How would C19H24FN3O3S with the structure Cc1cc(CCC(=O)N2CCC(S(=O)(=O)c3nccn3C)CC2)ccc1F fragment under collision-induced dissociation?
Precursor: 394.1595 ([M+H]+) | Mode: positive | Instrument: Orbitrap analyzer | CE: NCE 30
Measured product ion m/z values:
strong (>30%): 248.1445 [C15H19FNO+] 230.0958 [C9H16N3O2S+] 166.1336 95.0600 84.0804 [C5H10N+] 83.0600 [C4H7N2+]
medium (5-30%): 394.1581 330.1981 147.0219 [C4H7N2O2S+] 137.0757 [C9H10F+] 129.0113 [C4H5N2OS+]
weak (<5%): 272.0959 247.1243 216.0631 123.0602 [C8H8F+] 56.0493 [C3H6N+]
